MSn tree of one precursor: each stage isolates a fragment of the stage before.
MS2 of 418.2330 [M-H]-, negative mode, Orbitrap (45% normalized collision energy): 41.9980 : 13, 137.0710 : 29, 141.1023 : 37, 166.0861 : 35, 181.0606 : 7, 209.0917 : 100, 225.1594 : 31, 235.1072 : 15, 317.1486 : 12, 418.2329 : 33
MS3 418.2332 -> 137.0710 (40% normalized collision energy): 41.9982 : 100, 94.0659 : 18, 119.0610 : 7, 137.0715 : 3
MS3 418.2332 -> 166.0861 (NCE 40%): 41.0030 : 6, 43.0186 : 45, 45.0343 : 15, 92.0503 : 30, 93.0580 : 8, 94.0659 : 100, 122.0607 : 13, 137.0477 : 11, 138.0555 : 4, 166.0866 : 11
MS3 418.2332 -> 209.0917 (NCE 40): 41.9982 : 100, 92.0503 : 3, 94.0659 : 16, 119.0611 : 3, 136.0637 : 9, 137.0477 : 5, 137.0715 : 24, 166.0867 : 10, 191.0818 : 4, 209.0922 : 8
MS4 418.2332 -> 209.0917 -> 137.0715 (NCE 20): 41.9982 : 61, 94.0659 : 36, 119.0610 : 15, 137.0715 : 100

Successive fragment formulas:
C22H32N3O5- -(C15H23NO4)-> C7H9N2O-
C22H32N3O5- -(C13H20N2O3)-> C9H12NO2-
C22H32N3O5- -(C12H19NO2)-> C10H13N2O3- -(C3H4O2)-> C7H9N2O-
- Proposed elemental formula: C22H33N3O5
- What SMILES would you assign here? CCOC(=O)c1c(C)[nH]c(C(=O)N2CCC(CC(=O)NCC3CCCO3)CC2)c1C
